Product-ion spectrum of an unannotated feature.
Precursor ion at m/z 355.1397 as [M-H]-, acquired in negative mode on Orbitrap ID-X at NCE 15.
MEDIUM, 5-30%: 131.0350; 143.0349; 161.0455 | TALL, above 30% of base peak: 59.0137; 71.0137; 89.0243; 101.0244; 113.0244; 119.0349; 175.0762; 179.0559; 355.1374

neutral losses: C6H12O6 (a hexose) to 175.0762
formula: C17H24O8
smiles: O=C(O)CC(CCc1ccccc1)OC1OC(CO)C(O)C(O)C1O
